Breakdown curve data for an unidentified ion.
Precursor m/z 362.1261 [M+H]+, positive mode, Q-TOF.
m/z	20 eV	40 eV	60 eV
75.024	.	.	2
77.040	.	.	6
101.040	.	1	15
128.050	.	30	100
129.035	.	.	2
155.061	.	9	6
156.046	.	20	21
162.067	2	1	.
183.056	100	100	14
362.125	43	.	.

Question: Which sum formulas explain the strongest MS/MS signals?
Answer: 183.056 C11H7N2O+, 101.040 C8H5+
Question: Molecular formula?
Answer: C19H15N5O3
Question: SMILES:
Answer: O=C(OCCn1nc2ccccn2c1=O)c1ccccc1-c1cncnc1
